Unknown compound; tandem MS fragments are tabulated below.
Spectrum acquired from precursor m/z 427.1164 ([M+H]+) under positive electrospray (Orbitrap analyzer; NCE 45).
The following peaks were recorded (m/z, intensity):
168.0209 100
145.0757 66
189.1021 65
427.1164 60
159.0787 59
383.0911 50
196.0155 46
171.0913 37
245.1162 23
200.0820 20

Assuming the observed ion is [M+H]+, M is 427.1164 - 1.0073 = 426.1091 Da.
132 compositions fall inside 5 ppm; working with C21H19ClN4O4 (-0.8 ppm; RDBE 14).
Formulas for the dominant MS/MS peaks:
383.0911 C19H16ClN4O3+, loss of C2H4O
200.0820 C11H10N3O+, loss of C10H10ClNO3
196.0155 C9H7ClNO2+, loss of C12H13N3O2
168.0209 C8H7ClNO+, loss of C13H13N3O3
159.0787 C9H9N3+, loss of C12H11ClNO4
Matched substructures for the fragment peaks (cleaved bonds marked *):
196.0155 *CN1C(=O)COc2ccc(Cl)cc21
The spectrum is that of 6-CHLORO-4-({3-[4-(MORPHOLIN-4-YL)PHENYL]-1,2,4-OXADIAZOL-5-YL}METHYL)-3,4-DIHYDRO-2H-1,4-BENZOXAZIN-3-ONE, C21H19ClN4O4, SMILES O=C1COc2ccc(Cl)cc2N1Cc1nc(-c2ccc(N3CCOCC3)cc2)no1.
